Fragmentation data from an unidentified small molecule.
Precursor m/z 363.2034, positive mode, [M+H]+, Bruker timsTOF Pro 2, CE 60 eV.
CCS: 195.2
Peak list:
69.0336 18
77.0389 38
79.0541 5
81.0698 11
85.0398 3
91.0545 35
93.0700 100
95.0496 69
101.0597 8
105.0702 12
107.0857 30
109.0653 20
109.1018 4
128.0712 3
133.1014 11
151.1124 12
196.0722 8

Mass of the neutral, [M+H]+ basis: 363.2034 - 1.0073 = 362.1961 Da
Taking C18H26N4O4 from the 42 candidates at 10 ppm (+2.0 ppm error, RDBE 8).
Fragment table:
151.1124 C10H15O+, loss of C8H12N4O3
109.0653 C7H9O+, loss of C11H18N4O3
107.0857 C8H11+, loss of C10H16N4O4
105.0702 C8H9+, loss of C10H18N4O4
95.0496 C6H7O+, loss of C12H20N4O3
93.0700 C7H9+, loss of C11H18N4O4
91.0545 C7H7+, loss of C11H20N4O4
77.0389 C6H5+, loss of C12H22N4O4
69.0336 C4H5O+, loss of C14H22N4O3
In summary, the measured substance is COC1COCC1n1cc(C(=O)NC23CC4CC(CC(O)(C4)C2)C3)nn1, of composition C18H26N4O4.
FYI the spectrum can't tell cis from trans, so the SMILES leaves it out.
